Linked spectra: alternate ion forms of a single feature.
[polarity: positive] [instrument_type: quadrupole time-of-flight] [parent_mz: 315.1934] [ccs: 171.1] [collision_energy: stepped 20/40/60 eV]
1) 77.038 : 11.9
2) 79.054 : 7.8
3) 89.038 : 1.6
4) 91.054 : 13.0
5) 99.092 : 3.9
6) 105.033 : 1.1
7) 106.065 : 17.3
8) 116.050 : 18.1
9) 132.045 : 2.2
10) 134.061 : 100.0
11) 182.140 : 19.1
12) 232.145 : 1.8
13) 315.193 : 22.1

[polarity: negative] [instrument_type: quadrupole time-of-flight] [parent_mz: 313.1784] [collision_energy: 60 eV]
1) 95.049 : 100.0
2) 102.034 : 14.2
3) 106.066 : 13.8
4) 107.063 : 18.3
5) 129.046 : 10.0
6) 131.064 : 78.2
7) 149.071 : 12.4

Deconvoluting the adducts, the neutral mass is 314.1861 from 315.1934 as [M+H]+, 314.1857 from 313.1784 as [M-H]-.
- Based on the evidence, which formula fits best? C16H22N6O
- Which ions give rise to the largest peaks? from the [M-H]- precursor, 149.071 C8H9N2O-; 129.046 C8H5N2-; 106.066 C7H8N-; 102.034 C7H4N-
- Which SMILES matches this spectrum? CNc1ccccc1C(=O)N1CCN(Cc2n[nH]c(C)n2)CC1
